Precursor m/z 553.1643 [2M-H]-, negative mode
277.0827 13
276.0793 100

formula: C13H12FN3O3
precursor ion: C26H23F2N6O6-
instrument: Bruker timsTOF Pro 2
collision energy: 20 eV
ccs: 220.8
